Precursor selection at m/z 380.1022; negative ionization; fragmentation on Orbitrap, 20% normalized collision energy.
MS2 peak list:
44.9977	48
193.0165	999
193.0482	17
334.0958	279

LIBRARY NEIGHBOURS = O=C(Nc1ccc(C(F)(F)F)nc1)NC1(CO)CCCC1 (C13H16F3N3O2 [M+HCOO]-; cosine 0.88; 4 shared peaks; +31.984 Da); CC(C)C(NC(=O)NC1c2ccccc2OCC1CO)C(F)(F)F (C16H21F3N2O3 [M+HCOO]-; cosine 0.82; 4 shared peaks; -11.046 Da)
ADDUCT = [M+HCOO]-
FORMULA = C16H18ClN3O3
SMILES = O=C(Nc1cc(-c2cccc(Cl)c2)on1)NC1CCC(O)CC1
